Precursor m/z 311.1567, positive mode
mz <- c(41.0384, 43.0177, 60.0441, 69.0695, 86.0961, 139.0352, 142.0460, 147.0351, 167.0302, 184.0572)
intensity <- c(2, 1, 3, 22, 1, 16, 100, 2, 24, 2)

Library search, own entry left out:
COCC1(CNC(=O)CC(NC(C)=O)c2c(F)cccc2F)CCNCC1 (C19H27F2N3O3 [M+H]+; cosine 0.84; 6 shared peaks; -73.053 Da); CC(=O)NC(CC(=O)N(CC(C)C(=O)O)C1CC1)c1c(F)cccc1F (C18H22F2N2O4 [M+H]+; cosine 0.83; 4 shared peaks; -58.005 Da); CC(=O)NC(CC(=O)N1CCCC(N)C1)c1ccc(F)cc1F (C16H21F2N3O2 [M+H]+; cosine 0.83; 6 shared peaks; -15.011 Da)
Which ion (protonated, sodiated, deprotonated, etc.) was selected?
[M+H]+
What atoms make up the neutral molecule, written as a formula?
C16H20F2N2O2
Fragment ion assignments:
167.0302 C9H5F2O+, 142.0460 C7H6F2N+, 139.0352 C8H5F2+, 69.0695 C5H9+, 60.0441 C2H6NO+
How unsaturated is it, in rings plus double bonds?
7
Compound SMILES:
C1(NC(=O)CC(NC(C)=O)c2c(F)cccc2F)CCCC1
Identify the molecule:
N-cyclopentyl-3-(2,6-difluorophenyl)-3-acetamidopropanamide
Which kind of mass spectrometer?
Orbitrap ID-X
CE:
NCE 60
